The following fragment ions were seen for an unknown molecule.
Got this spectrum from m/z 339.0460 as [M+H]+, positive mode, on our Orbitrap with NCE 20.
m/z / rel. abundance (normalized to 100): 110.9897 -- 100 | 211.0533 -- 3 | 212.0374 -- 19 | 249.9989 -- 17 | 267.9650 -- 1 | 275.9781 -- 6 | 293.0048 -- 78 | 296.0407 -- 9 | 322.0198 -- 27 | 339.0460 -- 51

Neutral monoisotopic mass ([M+H]+): 339.0460 - 1.0073 = 338.0387 Da
62 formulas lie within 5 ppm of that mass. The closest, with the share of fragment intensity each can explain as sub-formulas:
C9H15ClN6O2S2 +0.2 ppm, 96%
C15H7FN6OS +0.3 ppm, 94%
C13H16ClFO5S -1.1 ppm, 69%
C14H14N2O4S2 -2.3 ppm, 99%
C12H8F2N6O2S -3.0 ppm, 97%
Tie-break: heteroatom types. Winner C14H14N2O4S2 (-2.3 ppm, RDBE 9); runner-up C12H8F2N6O2S needs more element kinds.
Reading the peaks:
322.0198 C14H12NO4S2+, loss of ammonia (H3N)
296.0407 C13H14NO3S2+, loss of isocyanic acid (CHNO)
293.0048 C12H9N2O3S2+, loss of ethanol (C2H6O)
275.9781 C12H6NO3S2+, loss of C2H9NO
249.9989 C11H8NO2S2+, loss of C3H7NO2
212.0374 C9H10NO3S+, loss of C5H5NOS
110.9897 C5H3OS+, loss of C9H12N2O3S
Pretty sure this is ethyl 5-(aminocarbonyl)-4-methyl-2-[(2-thienylcarbonyl)amino]-3-thiophenecarboxylate, C14H14N2O4S2, SMILES NC(=O)c1sc(NC(=O)c2cccs2)c(C(=O)OCC)c1C.
